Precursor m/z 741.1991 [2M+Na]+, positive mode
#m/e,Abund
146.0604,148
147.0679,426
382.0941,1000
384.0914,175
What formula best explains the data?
C18H18ClN3O3
Structural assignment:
COCC(=O)N1CCCc2ccc(NC(=O)c3cc(Cl)ccn3)cc21
Instrument:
Bruker timsTOF Pro 2
Energy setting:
60 eV
CCS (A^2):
255.5
